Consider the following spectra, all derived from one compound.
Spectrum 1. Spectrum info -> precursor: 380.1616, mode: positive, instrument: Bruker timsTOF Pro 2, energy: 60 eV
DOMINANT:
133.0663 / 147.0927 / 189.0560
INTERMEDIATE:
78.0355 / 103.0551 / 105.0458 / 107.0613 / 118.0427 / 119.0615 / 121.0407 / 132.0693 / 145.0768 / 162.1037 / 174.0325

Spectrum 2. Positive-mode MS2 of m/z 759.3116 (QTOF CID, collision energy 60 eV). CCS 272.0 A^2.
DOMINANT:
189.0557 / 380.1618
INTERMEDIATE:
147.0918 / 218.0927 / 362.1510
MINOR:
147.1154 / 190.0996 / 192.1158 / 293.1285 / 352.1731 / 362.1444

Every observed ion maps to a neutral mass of 379.1543 from 380.1616 as [M+H]+; 379.1522 from 759.3116 as [2M+H]+.
Identify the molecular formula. C21H21N3O4. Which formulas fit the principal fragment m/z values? from the [M+H]+ precursor, 189.0560 C11H9O3+; 147.0927 C9H11N2+; 133.0663 C9H9O+; 105.0458 C6H5N2+; 103.0551 C8H7+. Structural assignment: COc1cccc2c(C)c(C(=O)NC3CCCN(c4cccnc4)C3=O)oc12.
